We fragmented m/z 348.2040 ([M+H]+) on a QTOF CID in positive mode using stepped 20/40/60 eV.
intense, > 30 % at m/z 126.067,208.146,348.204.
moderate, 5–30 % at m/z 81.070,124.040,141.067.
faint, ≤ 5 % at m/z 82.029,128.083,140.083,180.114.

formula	C17H25N5O3
smiles	Cc1nc(C(=O)NC2CCCCC2Cc2nn(C)c(=O)n2C)c(C)o1
